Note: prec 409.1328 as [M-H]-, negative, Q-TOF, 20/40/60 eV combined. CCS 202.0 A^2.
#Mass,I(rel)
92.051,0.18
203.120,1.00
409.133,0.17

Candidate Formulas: C17H26F3N2O2PS (-1.0 ppm), C13H21ClF2N8O3 (+1.8 ppm), C21H22N4O3S (-2.9 ppm), C14H29Cl2FN2O6 (+3.4 ppm), C18H32Cl2N2S2 (+4.1 ppm); 188 CHNOPSFCl formulas within 10 ppm
Formula: C21H22N4O3S
Smiles: COc1cccc2sc(NC(=O)N3CCC(C(=O)Nc4ccccc4)CC3)nc12
